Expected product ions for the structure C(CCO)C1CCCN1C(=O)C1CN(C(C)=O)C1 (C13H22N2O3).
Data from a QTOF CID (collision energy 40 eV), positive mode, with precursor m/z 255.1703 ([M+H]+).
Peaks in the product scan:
   peak_mz  intensity
---------------------
    67.055         27
    70.065        100
    71.050         18
    84.082         41
    93.071         27
    95.087         71
    96.081         10
   111.081         41
   112.113         51
   113.097         18
   130.122         10
   142.124         62
CCS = 155.1
